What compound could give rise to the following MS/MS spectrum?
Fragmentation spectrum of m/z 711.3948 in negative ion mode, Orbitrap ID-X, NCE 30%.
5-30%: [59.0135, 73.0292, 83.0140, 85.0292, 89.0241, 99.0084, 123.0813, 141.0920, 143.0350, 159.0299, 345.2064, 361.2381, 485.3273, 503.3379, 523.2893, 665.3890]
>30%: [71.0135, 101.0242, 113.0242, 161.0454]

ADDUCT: [M+HCOO]-
FORMULA: C36H58O11
RDBE: 8
SMILES: CC(C)=CCC(O)C(C)(O)C1C(O)CC2(C)C3CC=C4C(CC(O)C(OC5OC(CO)C(O)C(O)C5O)C4(C)C)C3(C)C(=O)CC12C
